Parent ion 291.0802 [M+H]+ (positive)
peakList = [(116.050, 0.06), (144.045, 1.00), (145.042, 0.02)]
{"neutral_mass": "290.0725", "formula": "C14H14N2O3S", "precursor_ion": "C14H15N2O3S+", "smiles": "N(C(=O)c1ccc2cc[nH]c2c1)C1(C(=O)O)CCSC1", "instrument": "Bruker timsTOF Pro 2", "collision_energy": "20 eV", "ccs": "164.0"}
